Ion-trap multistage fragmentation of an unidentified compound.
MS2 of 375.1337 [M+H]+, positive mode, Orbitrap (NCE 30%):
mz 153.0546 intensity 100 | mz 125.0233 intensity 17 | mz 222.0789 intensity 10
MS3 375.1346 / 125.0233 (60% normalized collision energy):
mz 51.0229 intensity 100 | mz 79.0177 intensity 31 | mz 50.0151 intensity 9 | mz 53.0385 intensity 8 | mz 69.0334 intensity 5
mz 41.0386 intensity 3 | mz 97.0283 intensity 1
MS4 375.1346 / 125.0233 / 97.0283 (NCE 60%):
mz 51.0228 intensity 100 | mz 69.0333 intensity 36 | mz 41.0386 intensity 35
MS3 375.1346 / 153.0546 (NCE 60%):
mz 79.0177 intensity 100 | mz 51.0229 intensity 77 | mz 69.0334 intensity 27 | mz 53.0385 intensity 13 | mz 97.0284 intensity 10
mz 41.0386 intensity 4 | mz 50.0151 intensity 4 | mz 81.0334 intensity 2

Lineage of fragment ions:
C22H19N2O4+, minus C16H14N2O gives C6H5O3+, minus CO gives C5H5O2+
C22H19N2O4+, minus C14H10N2O gives C8H9O3+
FORMULA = C22H18N2O4
SMILES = CCOC(=O)c1ccc(COc2ccc(-c3cnc4ccccc4n3)cc2)o1
NAME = ethyl 5-{[4-(2-quinoxalinyl)phenoxy]methyl}-2-furoate
